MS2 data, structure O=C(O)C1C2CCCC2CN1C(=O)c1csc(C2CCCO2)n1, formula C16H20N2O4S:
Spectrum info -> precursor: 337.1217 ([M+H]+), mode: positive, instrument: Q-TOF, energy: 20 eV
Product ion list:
> 110.097	6 C7H12N+
> 182.028	18 C8H8NO2S+
> 291.117	100 C15H19N2O2S+
> 337.122	65 C16H21N2O4S+
CCS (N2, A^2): 179.0
